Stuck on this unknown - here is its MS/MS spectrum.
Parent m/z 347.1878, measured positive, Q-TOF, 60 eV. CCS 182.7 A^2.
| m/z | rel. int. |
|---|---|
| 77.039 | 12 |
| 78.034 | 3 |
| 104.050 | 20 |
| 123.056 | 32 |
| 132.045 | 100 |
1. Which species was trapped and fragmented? [M+H]+
2. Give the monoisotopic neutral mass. 346.1794
3. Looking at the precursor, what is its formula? C21H23N4O+
4. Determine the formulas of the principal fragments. 132.045 C8H6NO+; 123.056 C6H7N2O+; 104.050 C7H6N+; 78.034 C5H4N+; 77.039 C6H5+
5. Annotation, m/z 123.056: C6H7N2O+
6. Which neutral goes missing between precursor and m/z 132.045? C13H17N3
7. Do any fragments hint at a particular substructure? 77.039 = phenyl
8. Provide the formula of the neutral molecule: C21H22N4O
9. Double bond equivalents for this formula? 13
10. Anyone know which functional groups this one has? amide, aniline nitrogen, benzene ring, pyrazole
11. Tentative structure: Cc1cc(C(=O)Nc2ccccc2CN2CCc3ccccc32)n(C)n1
